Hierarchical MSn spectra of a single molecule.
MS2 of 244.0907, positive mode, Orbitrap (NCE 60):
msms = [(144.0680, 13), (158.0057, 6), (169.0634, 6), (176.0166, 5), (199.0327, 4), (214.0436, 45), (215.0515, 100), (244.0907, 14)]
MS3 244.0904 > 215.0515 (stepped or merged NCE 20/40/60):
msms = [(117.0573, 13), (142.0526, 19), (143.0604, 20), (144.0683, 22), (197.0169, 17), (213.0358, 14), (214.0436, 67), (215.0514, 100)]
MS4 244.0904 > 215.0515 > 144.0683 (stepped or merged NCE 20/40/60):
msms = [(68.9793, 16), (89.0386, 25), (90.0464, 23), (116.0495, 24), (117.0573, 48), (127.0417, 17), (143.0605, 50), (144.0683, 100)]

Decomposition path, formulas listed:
C13H14N3S+ -(C2H5)-> C11H9N3S+
Question: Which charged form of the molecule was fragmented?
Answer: [M+H]+
Question: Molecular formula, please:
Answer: C13H13N3S
Question: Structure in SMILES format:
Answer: CCCc1nc2c(N)nc3ccccc3c2s1
